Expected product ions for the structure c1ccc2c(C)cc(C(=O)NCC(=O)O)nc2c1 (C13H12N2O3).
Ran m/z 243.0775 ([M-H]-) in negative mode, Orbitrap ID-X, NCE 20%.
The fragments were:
142.066:34 171.092:21 199.087:100 243.077:3
